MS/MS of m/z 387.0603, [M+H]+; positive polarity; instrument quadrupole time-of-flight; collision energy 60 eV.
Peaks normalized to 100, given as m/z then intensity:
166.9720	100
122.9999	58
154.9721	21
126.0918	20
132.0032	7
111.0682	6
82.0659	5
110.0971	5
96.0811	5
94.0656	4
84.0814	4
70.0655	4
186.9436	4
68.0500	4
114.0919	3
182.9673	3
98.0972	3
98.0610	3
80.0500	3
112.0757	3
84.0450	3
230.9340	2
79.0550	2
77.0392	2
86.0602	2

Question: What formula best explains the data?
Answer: C16H19ClN2O3S2
Question: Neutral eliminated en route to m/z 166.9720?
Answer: C8H16N2O3S
Question: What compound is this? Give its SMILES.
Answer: O=S(=O)(NCC1CN(C2CC2)CCO1)c1cc2cc(Cl)ccc2s1
Question: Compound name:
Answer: 5-chloro-N-[(4-cyclopropylmorpholin-2-yl)methyl]-1-benzothiophene-2-sulfonamide
